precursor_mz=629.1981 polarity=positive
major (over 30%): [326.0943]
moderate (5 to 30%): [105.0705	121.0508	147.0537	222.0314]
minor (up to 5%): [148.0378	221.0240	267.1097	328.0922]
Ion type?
[2M+Na]+
Neutral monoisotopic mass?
303.1041
What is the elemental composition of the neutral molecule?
C15H17N3O2S
Annotate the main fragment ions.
147.0537 C6H8N2NaO+; 105.0705 C8H9+
Suggested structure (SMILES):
Cc1ccc(CSc2nnc(CN3CCCC3=O)o2)cc1
Which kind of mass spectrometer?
Bruker timsTOF Pro 2
Which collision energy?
60 eV
CCS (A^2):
237.3
